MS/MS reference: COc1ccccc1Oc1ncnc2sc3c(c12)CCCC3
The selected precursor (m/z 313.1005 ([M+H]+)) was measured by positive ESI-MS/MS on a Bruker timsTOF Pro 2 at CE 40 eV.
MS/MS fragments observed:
STRONG (> 30 %) | 180.049
MEDIUM (5–30 %) | 118.066, 125.042, 134.061, 152.054, 163.024, 179.038, 203.028 [C10H7N2OS+], 271.067, 281.067, 297.069 [C16H13N2O2S+], 313.101 [C17H17N2O2S+]
